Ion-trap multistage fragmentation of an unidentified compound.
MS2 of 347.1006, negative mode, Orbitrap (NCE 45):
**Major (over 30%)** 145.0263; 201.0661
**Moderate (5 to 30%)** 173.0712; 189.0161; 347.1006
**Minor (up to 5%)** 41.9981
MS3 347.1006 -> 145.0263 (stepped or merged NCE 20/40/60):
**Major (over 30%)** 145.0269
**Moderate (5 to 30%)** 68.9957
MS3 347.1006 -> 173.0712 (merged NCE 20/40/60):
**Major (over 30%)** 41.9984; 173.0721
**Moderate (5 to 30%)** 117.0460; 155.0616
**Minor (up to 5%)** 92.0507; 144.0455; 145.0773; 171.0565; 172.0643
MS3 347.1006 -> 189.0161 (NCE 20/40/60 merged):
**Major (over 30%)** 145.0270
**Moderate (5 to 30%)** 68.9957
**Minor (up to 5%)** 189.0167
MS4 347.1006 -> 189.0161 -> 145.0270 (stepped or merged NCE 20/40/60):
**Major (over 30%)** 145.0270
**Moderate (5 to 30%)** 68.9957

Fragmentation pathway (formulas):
C18H14F3N2O2- -(C11H10N2O2)-> C7H4F3-
C18H14F3N2O2- -(C8H5F3O)-> C10H9N2O-
{"adduct": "[M-H]-", "formula": "C18H15F3N2O2", "smiles": "O=C(Nc1cccc(N2CCCC2=O)c1)c1ccc(C(F)(F)F)cc1"}
